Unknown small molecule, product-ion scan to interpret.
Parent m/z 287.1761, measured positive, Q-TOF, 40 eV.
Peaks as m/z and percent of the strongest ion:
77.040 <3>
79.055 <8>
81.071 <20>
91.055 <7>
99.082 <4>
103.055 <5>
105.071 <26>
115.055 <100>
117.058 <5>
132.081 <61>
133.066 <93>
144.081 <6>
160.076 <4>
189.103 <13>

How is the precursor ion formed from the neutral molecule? [M+H-H2O]+. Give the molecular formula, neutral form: C17H24N2O3. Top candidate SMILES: CC(C)CCC(=O)NCC(=O)NC1c2ccccc2CC1O. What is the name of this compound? N-{[(2-hydroxy-2,3-dihydro-1H-inden-1-yl)carbamoyl]methyl}-4-methylpentanamide.
